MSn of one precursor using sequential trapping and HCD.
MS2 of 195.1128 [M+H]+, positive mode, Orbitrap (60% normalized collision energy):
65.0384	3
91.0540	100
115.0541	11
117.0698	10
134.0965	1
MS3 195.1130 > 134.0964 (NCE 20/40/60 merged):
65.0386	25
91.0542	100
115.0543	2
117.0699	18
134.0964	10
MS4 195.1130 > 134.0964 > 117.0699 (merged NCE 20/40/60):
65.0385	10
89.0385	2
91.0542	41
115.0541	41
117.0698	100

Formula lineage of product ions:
C10H15N2O2+ -(CH3NO2)-> C9H12N+ -(H3N)-> C9H9+
Which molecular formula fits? C10H14N2O2
Which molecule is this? Solriamfetol
Which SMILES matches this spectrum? NC(=O)OCC(N)Cc1ccccc1
